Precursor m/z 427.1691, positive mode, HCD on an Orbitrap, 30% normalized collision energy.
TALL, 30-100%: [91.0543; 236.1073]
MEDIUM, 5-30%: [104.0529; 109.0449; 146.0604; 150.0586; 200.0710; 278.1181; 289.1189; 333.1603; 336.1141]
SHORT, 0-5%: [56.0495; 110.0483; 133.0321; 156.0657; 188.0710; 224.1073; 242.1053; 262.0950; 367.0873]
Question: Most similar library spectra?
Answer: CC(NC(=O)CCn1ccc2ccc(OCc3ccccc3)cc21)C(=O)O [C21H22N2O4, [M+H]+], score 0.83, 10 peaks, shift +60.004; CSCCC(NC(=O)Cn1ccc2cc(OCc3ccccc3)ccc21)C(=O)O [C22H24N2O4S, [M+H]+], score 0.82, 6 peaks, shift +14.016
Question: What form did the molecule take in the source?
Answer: [M+H]+
Question: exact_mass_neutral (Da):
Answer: 426.1613
Question: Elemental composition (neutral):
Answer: C23H26N2O4S
Question: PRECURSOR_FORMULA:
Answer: C23H27N2O4S+
Question: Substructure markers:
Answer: 91.0543 = benzyl/tropylium
Question: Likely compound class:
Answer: Organic acids and derivatives > Carboxylic acids and derivatives > Amino acids, peptides, and analogues
Question: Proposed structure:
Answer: CSCCC(NC(=O)CCn1ccc2ccc(OCc3ccccc3)cc21)C(=O)O
